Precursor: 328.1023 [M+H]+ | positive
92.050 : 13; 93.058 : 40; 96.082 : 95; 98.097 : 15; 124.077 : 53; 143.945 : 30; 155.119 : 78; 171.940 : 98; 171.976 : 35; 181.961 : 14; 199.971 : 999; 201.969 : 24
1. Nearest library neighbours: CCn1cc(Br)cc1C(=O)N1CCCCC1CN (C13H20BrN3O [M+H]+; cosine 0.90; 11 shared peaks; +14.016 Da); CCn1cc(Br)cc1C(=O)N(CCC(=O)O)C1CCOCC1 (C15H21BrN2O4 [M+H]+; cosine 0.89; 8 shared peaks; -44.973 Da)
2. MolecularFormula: C14H22BrN3O
3. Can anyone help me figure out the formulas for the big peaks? 199.971 C7H7BrNO+, 171.940 C5H3BrNO+, 155.119 C8H15N2O+, 124.077 C7H10NO+, 96.082 C6H10N+
4. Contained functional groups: amide; secondary amine; piperidine; aryl bromide
5. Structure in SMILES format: CCn1cc(Br)cc1C(=O)N1CCCC(CNC)C1
6. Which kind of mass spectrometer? Bruker timsTOF Pro 2
7. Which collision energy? 40 eV
8. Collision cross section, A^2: 170.2
